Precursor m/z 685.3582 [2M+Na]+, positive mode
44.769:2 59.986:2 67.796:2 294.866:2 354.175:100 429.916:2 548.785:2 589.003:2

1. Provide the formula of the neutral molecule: C17H25N5S
2. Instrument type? Bruker timsTOF Pro 2
3. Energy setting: 40 eV
4. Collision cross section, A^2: 260.3
